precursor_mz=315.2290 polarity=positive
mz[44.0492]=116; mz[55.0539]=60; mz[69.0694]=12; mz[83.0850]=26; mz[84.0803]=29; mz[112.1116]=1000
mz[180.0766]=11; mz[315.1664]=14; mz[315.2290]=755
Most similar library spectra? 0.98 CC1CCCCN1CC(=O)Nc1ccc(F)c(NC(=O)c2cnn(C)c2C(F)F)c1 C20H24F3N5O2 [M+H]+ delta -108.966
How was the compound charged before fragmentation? [M+H]+
Composition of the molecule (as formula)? C17H26N6
Elemental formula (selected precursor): C17H27N6+
Annotation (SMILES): Cc1cc(N2CCCC2)n2nc(CN3CCCCC3C)nc2n1
What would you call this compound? 2-METHYL-1-{[5-METHYL-7-(PYRROLIDIN-1-YL)-[1,2,4]TRIAZOLO[1,5-A]PYRIMIDIN-2-YL]METHYL}PIPERIDINE
Which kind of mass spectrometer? Orbitrap ID-X
Energy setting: stepped or merged NCE 20/30/45/60
